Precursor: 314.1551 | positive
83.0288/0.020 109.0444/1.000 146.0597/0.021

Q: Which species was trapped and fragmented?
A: [M+H]+
Q: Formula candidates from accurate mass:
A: C19H20FNO2 (+0.1 ppm), C12H28NO4PS (+0.5 ppm), C14H21ClFN5 (+2.8 ppm), C14H20F5NO (+4.2 ppm); 17 CHNOPSFCl formulas within 5 ppm
Q: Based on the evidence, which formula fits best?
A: C19H20FNO2
Q: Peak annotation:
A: 109.0444 C7H6F+
Q: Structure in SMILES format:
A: CCCOc1cccc2c1CCN(Cc1ccc(F)cc1)C2=O
Q: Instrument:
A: Orbitrap ID-X
Q: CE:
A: NCE 60
